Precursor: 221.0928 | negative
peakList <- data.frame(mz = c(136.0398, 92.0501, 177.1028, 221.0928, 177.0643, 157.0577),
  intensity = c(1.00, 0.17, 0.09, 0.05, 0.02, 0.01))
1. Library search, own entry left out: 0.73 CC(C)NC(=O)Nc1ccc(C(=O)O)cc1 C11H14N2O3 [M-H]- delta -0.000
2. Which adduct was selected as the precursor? [M-H]-
3. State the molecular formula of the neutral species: C11H14N2O3
4. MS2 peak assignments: 177.1028 C10H13N2O-; 136.0398 C7H6NO2-; 92.0501 C6H6N-
5. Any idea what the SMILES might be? CC(C)NC(=O)Nc1cccc(C(=O)O)c1
6. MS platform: Orbitrap ID-X
7. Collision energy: NCE 20%
